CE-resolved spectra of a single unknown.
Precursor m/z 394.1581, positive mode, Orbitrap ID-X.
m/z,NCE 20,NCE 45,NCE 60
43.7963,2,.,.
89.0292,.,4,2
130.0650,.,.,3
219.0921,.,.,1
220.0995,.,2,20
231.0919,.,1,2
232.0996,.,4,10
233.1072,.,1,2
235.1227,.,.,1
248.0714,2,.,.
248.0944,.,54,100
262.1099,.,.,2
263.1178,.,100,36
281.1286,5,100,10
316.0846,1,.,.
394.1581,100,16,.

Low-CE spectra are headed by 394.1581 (C22H24N3O2S+); high-CE spectra are headed by 248.0944 (C16H12N2O+).
{"adduct": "[M+H]+", "fragments": "263.1178 C17H15N2O+; 248.0944 C16H12N2O+; 220.0995 C15H12N2+", "formula": "C22H23N3O2S", "smiles": "COc1cccc(Nc2cc(C(=O)N3CCSCC3)nc3ccc(C)cc23)c1", "name": "N-(3-METHOXYPHENYL)-6-METHYL-2-(THIOMORPHOLINE-4-CARBONYL)QUINOLIN-4-AMINE"}
